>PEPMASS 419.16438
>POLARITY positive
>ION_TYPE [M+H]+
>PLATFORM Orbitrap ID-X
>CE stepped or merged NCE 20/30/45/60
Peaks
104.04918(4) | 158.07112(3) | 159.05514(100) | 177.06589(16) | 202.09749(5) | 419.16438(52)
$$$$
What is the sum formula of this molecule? C22H22N6OS. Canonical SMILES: Cc1csc(-c2ccc(N3CCN(C(=O)c4nn(C)c5ccccc45)CC3)nc2)n1. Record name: 1-METHYL-3-{4-[5-(4-METHYL-1,3-THIAZOL-2-YL)PYRIDIN-2-YL]PIPERAZINE-1-CARBONYL}-1H-INDAZOLE.
